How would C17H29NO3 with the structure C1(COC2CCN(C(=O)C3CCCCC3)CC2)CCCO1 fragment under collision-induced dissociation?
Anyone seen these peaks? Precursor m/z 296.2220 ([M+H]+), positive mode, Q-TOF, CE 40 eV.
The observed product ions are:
| m/e | Relative intensity (%) | Ion |
| ---: | ---: | ---: |
| 82.066 | 2 | C5H8N+ |
| 83.087 | 67 | C6H11+ |
| 84.082 | 100 | C5H10N+ |
| 140.107 | 4 | C8H14NO+ |
| 186.150 | 8 | C10H20NO2+ |
| 194.155 | 15 | C12H20NO+ |
